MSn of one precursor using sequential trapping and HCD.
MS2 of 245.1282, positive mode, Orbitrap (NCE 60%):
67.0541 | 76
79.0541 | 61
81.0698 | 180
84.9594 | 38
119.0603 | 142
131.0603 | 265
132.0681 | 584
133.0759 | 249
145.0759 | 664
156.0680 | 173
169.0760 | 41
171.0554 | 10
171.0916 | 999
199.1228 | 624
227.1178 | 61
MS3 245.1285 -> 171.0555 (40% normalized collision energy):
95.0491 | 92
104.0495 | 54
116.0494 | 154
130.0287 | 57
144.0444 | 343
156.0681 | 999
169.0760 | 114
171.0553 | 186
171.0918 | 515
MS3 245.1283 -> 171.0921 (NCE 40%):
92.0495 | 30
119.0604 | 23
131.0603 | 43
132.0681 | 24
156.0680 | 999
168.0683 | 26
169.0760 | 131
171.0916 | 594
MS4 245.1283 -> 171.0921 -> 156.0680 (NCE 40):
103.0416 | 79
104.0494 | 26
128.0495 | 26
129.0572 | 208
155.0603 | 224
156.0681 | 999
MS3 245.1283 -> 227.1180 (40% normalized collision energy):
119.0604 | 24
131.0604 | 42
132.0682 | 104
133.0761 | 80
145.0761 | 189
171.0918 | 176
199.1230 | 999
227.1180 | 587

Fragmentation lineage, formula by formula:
C14H17N2O2+ -(C4H10O)-> C10H7N2O+
C14H17N2O2+ -(C3H6O2)-> C11H11N2+ -(CH3)-> C10H8N2+
C14H17N2O2+ -(H2O)-> C14H15N2O+
Adduct	[M+H]+
Formula	C14H16N2O2
Smiles	O=C(O)C1CCCCC1c1nc2ccccc2[nH]1
